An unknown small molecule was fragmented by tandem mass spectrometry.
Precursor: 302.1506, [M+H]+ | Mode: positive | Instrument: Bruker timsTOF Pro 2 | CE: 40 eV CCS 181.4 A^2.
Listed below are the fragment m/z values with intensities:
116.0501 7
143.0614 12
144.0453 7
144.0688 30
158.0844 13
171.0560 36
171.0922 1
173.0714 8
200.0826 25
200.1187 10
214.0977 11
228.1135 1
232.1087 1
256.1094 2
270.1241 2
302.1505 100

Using [M+H]+, the arithmetic 302.1506 - 1.0073 gives 301.1433 Da for M.
Candidates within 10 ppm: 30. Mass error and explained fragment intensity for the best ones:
C16H19N3O3 +2.3 ppm, 100%
C8H23N5O5S +4.4 ppm, 58%
C10H20N7O2P +5.7 ppm, 62%
C14H16FN7 -6.0 ppm, 71%
C9H16FN9O2 +7.4 ppm, 89%
Given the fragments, C16H19N3O3 is the most plausible formula (+2.3 ppm; RDBE 9).
Product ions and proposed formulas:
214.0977 C12H12N3O+, loss of C4H8O2
200.1187 C12H14N3+, loss of C4H6O3
200.0826 C11H10N3O+, loss of C5H10O2
173.0714 C10H9N2O+, loss of C6H11NO2
171.0560 C10H7N2O+, loss of C6H13NO2
144.0688 C9H8N2+, loss of C7H12NO3
143.0614 C9H7N2+, loss of C7H13NO3
We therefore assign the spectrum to n1ccn(-c2ccc(C(=O)N3CCOC(COC)C3)cc2)c1, a compound of formula C16H19N3O3.
